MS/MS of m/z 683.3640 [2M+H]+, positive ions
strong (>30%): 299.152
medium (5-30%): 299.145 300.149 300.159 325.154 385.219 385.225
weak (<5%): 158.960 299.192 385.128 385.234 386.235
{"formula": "C16H27N3O3S", "instrument": "Bruker timsTOF Pro 2", "collision_energy": "20 eV", "ccs": "248.3"}
